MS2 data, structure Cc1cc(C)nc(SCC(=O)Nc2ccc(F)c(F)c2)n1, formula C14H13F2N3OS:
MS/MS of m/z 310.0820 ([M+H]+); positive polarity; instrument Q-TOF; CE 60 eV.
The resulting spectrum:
m/z = 94.066; 153.049; 119.061; 80.050; 92.050; 136.022; 107.061; 110.006; 77.039; 78.034; 142.047; 112.022; 82.995; 71.991; 93.057; 124.022
height = 999; 227; 93; 90; 88; 76; 72; 66; 53; 50; 41; 40; 39; 30; 30; 29
annotation = -; -; -; -; C6H6N+; C7H6NS+; C6H7N2+; C5H4NS+; C6H5+; C5H4N+; C7H6F2N+; -; -; C2H2NS+; -; -
Collision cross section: 170.9
